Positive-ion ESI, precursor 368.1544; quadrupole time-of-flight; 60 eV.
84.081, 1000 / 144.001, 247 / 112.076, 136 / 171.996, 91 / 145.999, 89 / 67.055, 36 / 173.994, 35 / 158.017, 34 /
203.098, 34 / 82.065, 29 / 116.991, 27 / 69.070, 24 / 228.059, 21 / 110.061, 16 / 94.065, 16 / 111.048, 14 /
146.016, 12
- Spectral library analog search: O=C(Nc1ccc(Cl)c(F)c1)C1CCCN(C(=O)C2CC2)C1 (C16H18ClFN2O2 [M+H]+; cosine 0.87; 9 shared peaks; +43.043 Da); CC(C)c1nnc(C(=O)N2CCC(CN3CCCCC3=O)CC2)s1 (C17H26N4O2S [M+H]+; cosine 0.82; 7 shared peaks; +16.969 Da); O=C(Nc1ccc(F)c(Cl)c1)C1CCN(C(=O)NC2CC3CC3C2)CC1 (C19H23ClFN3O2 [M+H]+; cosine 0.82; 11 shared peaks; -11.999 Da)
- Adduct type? [M+H]+
- Formulas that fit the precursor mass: C13H20F3N5O4 (+1.0 ppm), C14H25NO10 (-2.0 ppm), C18H23ClFN3O2 (+2.3 ppm); 73 CHNOPSFCl formulas within 10 ppm
- Identify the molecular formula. C18H23ClFN3O2
- Identify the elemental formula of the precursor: C18H24ClFN3O2+
- Any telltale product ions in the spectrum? 84.081 = tetrahydropyridinium (piperidine type)
- SMILES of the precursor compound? O=C(Nc1ccc(F)c(Cl)c1)C1CCCN(C(=O)NC2CCCC2)C1
- Proper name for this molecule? N3-(3-chloro-4-fluorophenyl)-N1-cyclopentylpiperidine-1,3-dicarboxamide
